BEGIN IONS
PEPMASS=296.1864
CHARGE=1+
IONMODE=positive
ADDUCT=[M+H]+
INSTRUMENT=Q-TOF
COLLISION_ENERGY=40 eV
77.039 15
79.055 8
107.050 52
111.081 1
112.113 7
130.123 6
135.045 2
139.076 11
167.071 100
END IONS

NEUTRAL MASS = 295.1784
FRAGMENTS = 167.071 C9H11O3+; 107.050 C7H7O+; 77.039 C6H5+
FORMULA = C16H25NO4
RDBE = 5
SMILES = COC(=O)c1oc(C(C)N2CCCC(C(C)O)C2)cc1C
